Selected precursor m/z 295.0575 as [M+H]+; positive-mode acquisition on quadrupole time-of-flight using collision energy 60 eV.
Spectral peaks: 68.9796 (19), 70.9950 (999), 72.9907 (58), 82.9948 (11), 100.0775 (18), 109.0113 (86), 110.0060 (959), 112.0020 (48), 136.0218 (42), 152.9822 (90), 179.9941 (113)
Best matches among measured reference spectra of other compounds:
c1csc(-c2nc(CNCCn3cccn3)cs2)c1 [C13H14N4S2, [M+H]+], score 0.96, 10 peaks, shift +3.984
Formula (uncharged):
C13H14N2O2S2
What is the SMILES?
O=C(O)C1CCCN1Cc1csc(-c2cccs2)n1
